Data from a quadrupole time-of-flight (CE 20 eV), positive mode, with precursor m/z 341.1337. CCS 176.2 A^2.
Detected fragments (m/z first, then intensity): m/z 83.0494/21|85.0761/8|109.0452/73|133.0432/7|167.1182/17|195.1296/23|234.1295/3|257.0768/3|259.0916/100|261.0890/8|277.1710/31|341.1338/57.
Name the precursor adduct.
[M+H]+
Neutral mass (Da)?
340.1257
Calculated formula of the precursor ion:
C16H22FN2O3S+
Main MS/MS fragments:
259.0916 C11H16FN2O2S+, 167.1182 C9H15N2O+, 133.0432 C4H9N2OS+, 109.0452 C7H6F+, 85.0761 C4H9N2+, 83.0494 C5H7O+
Suggest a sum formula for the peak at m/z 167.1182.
C9H15N2O+
Which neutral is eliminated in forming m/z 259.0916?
C5H6O
Structurally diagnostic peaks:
109.0452 = fluorobenzyl
What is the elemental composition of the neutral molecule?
C16H21FN2O3S
Degrees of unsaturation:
7
Substructures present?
amide, sulfonamide, benzene ring, piperazine, aryl fluoride
Give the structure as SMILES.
O=C(C1CCC1)N1CCN(S(=O)(=O)Cc2cccc(F)c2)CC1
